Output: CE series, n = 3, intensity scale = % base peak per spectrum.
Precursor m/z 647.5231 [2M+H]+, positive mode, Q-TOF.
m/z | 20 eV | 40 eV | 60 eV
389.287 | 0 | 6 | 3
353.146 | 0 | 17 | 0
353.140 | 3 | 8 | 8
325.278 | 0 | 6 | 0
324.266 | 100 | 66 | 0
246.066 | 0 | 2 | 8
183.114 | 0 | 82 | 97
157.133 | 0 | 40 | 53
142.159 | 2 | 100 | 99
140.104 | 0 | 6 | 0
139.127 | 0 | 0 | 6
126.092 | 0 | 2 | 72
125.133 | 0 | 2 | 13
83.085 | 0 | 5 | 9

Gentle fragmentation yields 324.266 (C18H34N3O2+) as the main ion, while stronger fragmentation makes 142.159 (C9H20N+) the main ion.
{"fragments": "324.266 C18H34N3O2+, 183.114 C9H15N2O2+, 157.133 C8H17N2O+, 142.159 C9H20N+, 126.092 C7H12NO+, 125.133 C9H17+", "formula": "C18H33N3O2", "smiles": "CCC1CCCCC1CNC(=O)NC1CCC(C(=O)NC)CC1", "name": "4-({[(2-ethylcyclohexyl)methyl]carbamoyl}amino)-N-methylcyclohexane-1-carboxamide"}
